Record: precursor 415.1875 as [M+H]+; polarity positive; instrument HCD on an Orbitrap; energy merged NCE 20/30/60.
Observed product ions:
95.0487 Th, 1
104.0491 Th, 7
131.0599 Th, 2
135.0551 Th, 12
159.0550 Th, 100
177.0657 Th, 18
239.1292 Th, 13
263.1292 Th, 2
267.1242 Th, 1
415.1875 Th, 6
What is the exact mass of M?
414.1804
Chemical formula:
C23H22N6O2
In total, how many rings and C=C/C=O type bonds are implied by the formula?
16
SMILES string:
Cc1cc(NC(=O)c2nn(C)c3ccccc23)ccc1NC(=O)c1cnn2c1CCC2
